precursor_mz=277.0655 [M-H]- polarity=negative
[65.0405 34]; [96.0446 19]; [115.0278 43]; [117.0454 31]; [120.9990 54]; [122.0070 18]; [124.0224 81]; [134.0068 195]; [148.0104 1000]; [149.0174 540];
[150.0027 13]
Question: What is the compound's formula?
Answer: C13H14N2O3S
Question: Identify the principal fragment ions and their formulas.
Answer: 149.0174 C7H5N2S-; 148.0104 C7H4N2S-; 134.0068 C7H4NS-; 65.0405 C5H5-
Question: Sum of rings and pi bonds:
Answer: 8
Question: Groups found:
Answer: carboxylic acid; alcohol; benzene ring; thiazole
Question: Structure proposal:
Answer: O=C(O)C1CC(O)C(Nc2nc3ccccc3s2)C1
Question: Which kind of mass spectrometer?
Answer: Bruker timsTOF Pro 2
Question: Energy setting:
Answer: 60 eV
Question: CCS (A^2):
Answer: 164.7
